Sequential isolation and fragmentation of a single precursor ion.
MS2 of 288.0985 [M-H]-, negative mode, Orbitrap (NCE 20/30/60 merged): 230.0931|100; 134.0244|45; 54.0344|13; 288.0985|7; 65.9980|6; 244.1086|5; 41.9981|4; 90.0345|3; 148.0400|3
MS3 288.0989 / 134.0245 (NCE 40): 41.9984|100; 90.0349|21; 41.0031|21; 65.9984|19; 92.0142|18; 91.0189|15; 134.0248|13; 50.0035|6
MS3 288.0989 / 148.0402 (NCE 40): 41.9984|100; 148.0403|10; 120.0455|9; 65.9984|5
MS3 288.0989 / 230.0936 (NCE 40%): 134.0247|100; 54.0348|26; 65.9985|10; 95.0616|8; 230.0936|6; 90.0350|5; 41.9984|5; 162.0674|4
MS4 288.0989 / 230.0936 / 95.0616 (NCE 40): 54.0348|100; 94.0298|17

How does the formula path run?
C14H14N3O4-, minus C7H10N2O2 gives C7H4NO2-
C14H14N3O4-, minus C6H8N2O2 gives C8H6NO2-
C14H14N3O4-, minus C2H2O2 gives C12H12N3O2-, minus C7H5NO2 gives C5H7N2-
- What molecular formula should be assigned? C14H15N3O4
- Assigned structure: c1c(NC(=O)c2cc(C)nn2C)cccc1OCC(=O)O
- Common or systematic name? 2-[3-(1,3-dimethyl-1H-pyrazole-5-amido)phenoxy]acetic acid
